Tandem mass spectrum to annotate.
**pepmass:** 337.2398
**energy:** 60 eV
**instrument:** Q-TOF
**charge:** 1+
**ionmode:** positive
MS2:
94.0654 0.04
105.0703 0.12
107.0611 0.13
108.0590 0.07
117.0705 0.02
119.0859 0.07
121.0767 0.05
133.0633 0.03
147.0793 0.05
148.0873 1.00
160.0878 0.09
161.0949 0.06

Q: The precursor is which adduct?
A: [M+H]+
Q: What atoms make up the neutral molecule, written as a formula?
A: C21H28N4
Q: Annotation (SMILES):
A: Cc1cccc(C(NCc2cnc3nc(C)cc(C)n23)C(C)(C)C)c1
Q: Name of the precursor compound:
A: [2,2-dimethyl-1-(3-methylphenyl)propyl]({5,7-dimethylimidazo[1,2-a]pyrimidin-3-yl}methyl)amine
